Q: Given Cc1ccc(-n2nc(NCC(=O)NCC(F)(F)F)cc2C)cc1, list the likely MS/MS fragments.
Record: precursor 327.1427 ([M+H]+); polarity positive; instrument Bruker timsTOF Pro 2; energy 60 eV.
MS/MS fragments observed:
high at m/z 156.0699, 144.0811, 171.0922, 130.0665, 131.0726, 91.0556, 155.0616, 132.0793, 143.0740, 158.0949, 145.0800, 157.0794, 200.1194.
mid at m/z 170.0849.
Collision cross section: 176.4
